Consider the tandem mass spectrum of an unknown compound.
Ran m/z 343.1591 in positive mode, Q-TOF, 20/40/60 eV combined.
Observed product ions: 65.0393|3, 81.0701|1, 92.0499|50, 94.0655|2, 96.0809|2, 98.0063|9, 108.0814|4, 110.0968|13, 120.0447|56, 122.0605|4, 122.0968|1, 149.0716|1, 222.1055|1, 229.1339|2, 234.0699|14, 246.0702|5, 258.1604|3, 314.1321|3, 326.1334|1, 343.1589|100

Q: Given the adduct [M+H]+, what is the neutral mass? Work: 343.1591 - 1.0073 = 342.1518 Da.
Within 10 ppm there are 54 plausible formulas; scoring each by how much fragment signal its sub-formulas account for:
C18H22N4OS +1.1 ppm, 100%
C15H23FN4O2S -2.2 ppm, 97%
C16H27N2O2PS -3.7 ppm, 96%
With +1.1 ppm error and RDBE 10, C18H22N4OS fits the fragments better than the alternatives.
So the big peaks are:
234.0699 C11H12N3OS+, loss of C7H11N
120.0447 C7H6NO+, loss of C11H17N3S
110.0968 C7H12N+, loss of C11H11N3OS
98.0063 C4H4NS+, loss of C14H19N3O
92.0499 C6H6N+, loss of C12H17N3OS
Substructure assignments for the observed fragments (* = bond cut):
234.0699 *N(Cc1nccs1)C(=O)c1cncc(C)c1
120.0447 *C(=O)c1cncc(C)c1
110.0968 *C1CC12CCNCC2
98.0063 *Cc1nccs1
Answer: C18H22N4OS, Cc1cncc(C(=O)N(Cc2nccs2)C2CC23CCNCC3)c1
